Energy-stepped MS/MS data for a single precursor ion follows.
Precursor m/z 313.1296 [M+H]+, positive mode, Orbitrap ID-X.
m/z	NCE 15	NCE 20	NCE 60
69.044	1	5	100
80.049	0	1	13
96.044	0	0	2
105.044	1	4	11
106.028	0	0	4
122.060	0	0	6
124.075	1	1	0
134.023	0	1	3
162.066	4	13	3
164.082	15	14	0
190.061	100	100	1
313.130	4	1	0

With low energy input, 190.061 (C9H8N3O2+) is the prominent product ion; with high energy input, 69.044 (C3H5N2+) is.
Q: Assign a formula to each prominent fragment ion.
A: 190.061 C9H8N3O2+, 164.082 C8H10N3O+, 162.066 C8H8N3O+, 105.044 C6H5N2+, 80.049 C5H6N+, 69.044 C3H5N2+
Q: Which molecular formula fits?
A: C16H16N4O3
Q: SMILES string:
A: COc1ccc(NC(=O)c2cccn2Cc2noc(C)n2)cc1
